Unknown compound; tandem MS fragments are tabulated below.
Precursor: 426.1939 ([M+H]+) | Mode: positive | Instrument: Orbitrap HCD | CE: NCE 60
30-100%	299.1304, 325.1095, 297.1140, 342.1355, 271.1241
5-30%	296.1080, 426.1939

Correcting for [M+H]+, the parent compound comes out at 426.1939 - 1.0073 = 425.1866 Da.
Even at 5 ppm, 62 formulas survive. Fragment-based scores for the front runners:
C16H32ClN5O4S +0.6 ppm, 100%
C13H27N7O9 -0.9 ppm, 100%
C15H32N5O5PS +1.1 ppm, 100%
C14H28FN7O5S +2.3 ppm, 100%
C25H23N5O2 +3.4 ppm, 100%
C25H23N5O2 or C13H27N7O9? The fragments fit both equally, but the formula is C25H23N5O2 (+3.4 ppm, RDBE 17).
Main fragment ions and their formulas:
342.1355 C20H16N5O+, loss of C5H8O
325.1095 C20H13N4O+, loss of C5H11NO
299.1304 C19H15N4+, loss of C6H9NO2
297.1140 C19H13N4+, loss of C6H11NO2
Match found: C25H23N5O2 / O=C(NC1CCOCC1)c1ccc(-c2cc(-c3cn[nH]c3-c3ccccn3)ccn2)cc1
What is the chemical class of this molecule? Organoheterocyclic compounds > Pyridines and derivatives > Phenylpyridines
